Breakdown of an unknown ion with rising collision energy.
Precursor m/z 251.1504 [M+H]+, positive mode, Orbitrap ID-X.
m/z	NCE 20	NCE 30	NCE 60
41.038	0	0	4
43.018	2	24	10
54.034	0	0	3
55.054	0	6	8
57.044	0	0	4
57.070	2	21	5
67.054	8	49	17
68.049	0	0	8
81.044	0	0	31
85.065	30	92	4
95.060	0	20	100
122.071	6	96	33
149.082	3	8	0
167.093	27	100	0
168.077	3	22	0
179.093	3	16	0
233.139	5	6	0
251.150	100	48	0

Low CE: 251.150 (C12H19N4O2+) most intense. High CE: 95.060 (C5H7N2+) most intense.
MS2 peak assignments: 179.093 C8H11N4O+; 167.093 C7H11N4O+; 122.071 C6H8N3+; 95.060 C5H7N2+; 85.065 C5H9O+; 67.054 C5H7+; 57.070 C4H9+; 43.018 C2H3O+. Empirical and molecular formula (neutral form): C12H18N4O2. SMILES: CNc1nc(C)cc(C(=O)NCC2CCCO2)n1.
